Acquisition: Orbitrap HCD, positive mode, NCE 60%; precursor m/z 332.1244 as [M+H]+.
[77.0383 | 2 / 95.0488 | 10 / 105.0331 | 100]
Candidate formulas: C16H17N3O5 (+0.9 ppm), C11H20F3N3O3S (-1.9 ppm), C17H13N7O (-3.1 ppm), C12H21F3NO4P (+3.3 ppm), C13H24ClF2NO2S (-4.0 ppm); 28 CHNOPSFCl formulas within 5 ppm. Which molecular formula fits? C16H17N3O5. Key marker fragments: 105.0331 = benzoyl; 77.0383 = phenyl. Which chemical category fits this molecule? Nucleosides, nucleotides, and analogues > Pyrimidine nucleosides > Pyrimidine 2-deoxyribonucleosides. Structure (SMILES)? c1cc(NC(=O)c2ccccc2)nc(=O)n1C1CC(O)C(CO)O1. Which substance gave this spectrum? N4-Benzoyl-2'-deoxycytidine.
